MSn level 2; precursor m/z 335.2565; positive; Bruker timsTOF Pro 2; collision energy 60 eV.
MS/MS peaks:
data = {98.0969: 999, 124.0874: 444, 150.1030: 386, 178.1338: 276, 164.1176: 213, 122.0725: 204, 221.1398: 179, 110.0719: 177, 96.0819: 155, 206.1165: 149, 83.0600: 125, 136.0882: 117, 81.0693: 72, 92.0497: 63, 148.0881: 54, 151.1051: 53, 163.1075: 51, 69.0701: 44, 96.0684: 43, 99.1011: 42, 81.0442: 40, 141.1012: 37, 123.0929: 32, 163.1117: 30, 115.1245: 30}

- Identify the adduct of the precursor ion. [M+H]+
- From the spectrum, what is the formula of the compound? C17H30N6O
- Molecule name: 2-(aminomethyl)-N-[1-(1,3-dimethyl-1H-pyrazol-5-yl)piperidin-3-yl]piperidine-1-carboxamide
- Suggested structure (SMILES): Cc1cc(N2CCCC(NC(=O)N3CCCCC3CN)C2)n(C)n1
